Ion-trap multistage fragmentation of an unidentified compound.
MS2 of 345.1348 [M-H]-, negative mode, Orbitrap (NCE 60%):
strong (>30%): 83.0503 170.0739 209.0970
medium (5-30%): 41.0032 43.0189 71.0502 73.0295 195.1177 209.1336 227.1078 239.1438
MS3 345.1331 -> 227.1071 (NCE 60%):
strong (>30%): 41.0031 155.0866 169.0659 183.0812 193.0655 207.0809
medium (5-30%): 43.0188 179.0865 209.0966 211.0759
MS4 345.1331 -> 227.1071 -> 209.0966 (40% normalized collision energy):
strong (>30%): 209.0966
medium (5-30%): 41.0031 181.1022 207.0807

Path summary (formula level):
C19H21O6- -(C4H6O4)-> C15H15O2- -(H2O)-> C15H13O-
{"formula": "C19H22O6", "class": "Diterpenoids", "np_class": "Terpenoids > Diterpenoids > Gibberellins", "name": "Gibberellin A30", "smiles": "C1C(O)C2CC3(CC2=C)C(C(=O)O)C2C4(C=CC(O)C2(C)C(=O)O4)C13"}
